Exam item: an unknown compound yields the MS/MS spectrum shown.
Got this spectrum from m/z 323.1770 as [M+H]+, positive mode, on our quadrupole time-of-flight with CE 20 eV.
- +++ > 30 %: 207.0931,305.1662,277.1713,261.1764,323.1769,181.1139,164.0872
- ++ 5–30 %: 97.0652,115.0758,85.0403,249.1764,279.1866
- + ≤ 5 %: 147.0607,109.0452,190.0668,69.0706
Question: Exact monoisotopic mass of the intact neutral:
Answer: 322.1693
Question: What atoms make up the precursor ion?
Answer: C17H24FN2O3+
Question: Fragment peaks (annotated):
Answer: 305.1662 C17H22FN2O2+; 277.1713 C16H22FN2O+; 261.1764 C16H22FN2+; 207.0931 C11H12FN2O+; 181.1139 C10H14FN2+
Question: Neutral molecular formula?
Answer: C17H23FN2O3
Question: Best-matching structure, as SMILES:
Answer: CCC(CC)(C(=O)O)C(=O)N1CC(N)C(c2cccc(F)c2)C1
Question: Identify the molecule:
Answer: rac-2-[(3R,4S)-3-amino-4-(3-fluorophenyl)pyrrolidine-1-carbonyl]-2-ethylbutanoic acid
